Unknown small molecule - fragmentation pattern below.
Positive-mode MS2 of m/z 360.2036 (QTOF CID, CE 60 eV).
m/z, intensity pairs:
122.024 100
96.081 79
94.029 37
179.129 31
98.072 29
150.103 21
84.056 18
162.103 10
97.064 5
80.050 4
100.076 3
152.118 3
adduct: [M+H]+
formula: C18H25N5O3
smiles: CC(C)Oc1ncccc1C(=O)N1CCCC(O)(Cc2nncn2C)C1
